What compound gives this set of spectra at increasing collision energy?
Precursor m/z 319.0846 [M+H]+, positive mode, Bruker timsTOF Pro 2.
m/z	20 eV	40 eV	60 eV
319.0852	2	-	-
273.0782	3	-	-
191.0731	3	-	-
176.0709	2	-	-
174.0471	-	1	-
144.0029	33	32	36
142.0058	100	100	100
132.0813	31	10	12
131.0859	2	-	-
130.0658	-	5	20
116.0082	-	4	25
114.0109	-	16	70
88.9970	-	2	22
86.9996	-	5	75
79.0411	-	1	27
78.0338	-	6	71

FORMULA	C16H15ClN2O3
NAME	2-(4-chloro-1-methyl-1H-pyrrole-2-carbonyl)-1,2,3,4-tetrahydroisoquinoline-3-carboxylic acid
SMILES	Cn1cc(Cl)cc1C(=O)N1Cc2ccccc2CC1C(=O)O
